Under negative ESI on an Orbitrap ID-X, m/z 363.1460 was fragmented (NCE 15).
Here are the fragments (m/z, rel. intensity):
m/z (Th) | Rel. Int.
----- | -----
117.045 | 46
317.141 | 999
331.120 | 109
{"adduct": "[M+HCOO]-", "formula": "C19H18N4O", "precursor_ion": "C20H19N4O3-"}
